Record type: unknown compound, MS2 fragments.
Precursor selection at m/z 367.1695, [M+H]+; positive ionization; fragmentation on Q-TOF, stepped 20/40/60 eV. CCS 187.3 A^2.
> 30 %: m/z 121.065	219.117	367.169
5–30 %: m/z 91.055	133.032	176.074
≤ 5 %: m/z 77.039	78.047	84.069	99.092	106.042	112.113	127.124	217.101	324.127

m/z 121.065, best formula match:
C8H9O+
Give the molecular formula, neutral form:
C18H26N2O4S
Number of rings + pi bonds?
7
Which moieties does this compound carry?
amide; sulfone; methoxy; tertiary amine; benzene ring; piperazine
Suggested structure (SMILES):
N1(C(=O)Cc2cccc(OC)c2)CCN(CC2CCS(=O)(=O)C2)CC1
